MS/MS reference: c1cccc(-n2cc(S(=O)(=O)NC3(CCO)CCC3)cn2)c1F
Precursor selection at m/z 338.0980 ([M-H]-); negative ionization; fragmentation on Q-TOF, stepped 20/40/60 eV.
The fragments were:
+++ (30-100%): [141.0459 [C9H5N2-] / 159.0363 [C9H4FN2-] / 161.0519 [C9H6FN2-] / 338.0977 [C15H17FN3O3S-]]
++ (5-30%): [110.0409 / 280.0560 [C12H11FN3O2S-] / 308.0873 [C14H15FN3O2S-]]
+ (0-5%): [134.0414 / 176.0384 [C6H10NO3S-] / 253.0434 / 281.0769]
